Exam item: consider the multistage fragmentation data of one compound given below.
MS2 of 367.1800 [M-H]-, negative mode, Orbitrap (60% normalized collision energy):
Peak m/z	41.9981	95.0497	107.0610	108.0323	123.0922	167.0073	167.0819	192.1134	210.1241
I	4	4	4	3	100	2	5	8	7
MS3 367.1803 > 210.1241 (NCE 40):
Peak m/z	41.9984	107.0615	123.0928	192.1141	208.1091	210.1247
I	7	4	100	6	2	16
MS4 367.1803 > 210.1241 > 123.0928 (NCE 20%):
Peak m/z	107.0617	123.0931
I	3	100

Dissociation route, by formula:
C17H27N4O3S- -(C7H11NOS)-> C10H16N3O2- -(C3H5NO2)-> C7H11N2-
1. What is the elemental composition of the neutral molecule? C17H28N4O3S
2. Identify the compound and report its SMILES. CN=S1(=O)CCC2(CC1)CN(C(=O)c1nc[nH]c1C(C)(C)C)CCO2
